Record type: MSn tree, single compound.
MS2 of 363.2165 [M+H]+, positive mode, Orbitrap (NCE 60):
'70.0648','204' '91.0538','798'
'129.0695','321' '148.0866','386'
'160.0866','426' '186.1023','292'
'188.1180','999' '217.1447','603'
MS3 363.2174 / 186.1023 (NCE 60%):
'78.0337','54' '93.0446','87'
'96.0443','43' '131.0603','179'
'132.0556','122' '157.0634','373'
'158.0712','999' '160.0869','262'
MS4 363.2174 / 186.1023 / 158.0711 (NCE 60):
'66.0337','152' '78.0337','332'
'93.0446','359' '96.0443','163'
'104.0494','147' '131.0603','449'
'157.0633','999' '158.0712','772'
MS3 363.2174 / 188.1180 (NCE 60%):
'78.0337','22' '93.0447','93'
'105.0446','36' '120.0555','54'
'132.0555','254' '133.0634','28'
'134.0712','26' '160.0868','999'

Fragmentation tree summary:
C22H27N4O+, minus C11H15NO gives C11H12N3+, minus C2H4 gives C9H8N3+
C22H27N4O+, minus C11H13NO gives C11H14N3+
Formula: C22H26N4O
Smiles: CCn1c(C2CCN(C(=O)CCCc3ccccc3)C2)nc2cccnc21
Name: 1-(3-{3-ETHYL-3H-IMIDAZO[4,5-B]PYRIDIN-2-YL}PYRROLIDIN-1-YL)-4-PHENYLBUTAN-1-ONE
